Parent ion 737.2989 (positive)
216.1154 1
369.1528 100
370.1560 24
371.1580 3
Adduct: [2M+H]+
Formula: C20H18F2N4O
Instrument: Bruker timsTOF Pro 2
Collision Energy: 60 eV
Ccs: 271.6
